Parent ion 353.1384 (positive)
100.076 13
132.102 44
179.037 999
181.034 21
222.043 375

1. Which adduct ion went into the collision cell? [M+H]+
2. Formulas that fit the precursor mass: C16H21ClN4O3 (+2.6 ppm), C22H16N4O (-3.7 ppm), C11H18F6N4O2 (-6.5 ppm); 84 CHNOPSFCl formulas within 10 ppm
3. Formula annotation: C16H21ClN4O3
4. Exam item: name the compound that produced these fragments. N-[(7-chloro-1-methyl-1H-1,3-benzodiazol-2-yl)methyl]-2-(methoxymethyl)morpholine-4-carboxamide
5. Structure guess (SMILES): COCC1CN(C(=O)NCc2nc3cccc(Cl)c3n2C)CCO1
6. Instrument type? Bruker timsTOF Pro 2
7. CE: 40 eV
8. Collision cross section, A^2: 182.4
